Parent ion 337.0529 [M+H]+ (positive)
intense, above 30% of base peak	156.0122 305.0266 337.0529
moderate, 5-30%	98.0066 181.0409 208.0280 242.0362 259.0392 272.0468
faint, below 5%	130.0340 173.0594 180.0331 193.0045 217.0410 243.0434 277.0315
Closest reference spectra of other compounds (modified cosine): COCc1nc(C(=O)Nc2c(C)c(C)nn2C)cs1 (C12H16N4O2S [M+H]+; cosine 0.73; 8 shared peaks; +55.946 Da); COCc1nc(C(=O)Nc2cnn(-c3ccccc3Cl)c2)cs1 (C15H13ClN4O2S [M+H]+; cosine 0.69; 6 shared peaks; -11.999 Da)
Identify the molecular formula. C14H13ClN4O2S
Write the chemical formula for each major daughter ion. 305.0266 C13H10ClN4OS+, 272.0468 C13H10N3O2S+, 208.0280 C9H7ClN3O+, 180.0331 C8H7ClN3+, 156.0122 C6H6NO2S+, 98.0066 C4H4NS+
Structural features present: amide; methoxy; benzene ring; imidazole; thiazole; aryl chloride
Output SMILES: COCc1nc(C(=O)Nc2nc3cc(Cl)ccc3n2C)cs1
Name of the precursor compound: N-(5-chloro-1-methyl-1H-1,3-benzodiazol-2-yl)-2-(methoxymethyl)-1,3-thiazole-4-carboxamide
MS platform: Bruker timsTOF Pro 2
Which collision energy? stepped 20/40/60 eV
Collision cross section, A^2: 177.1
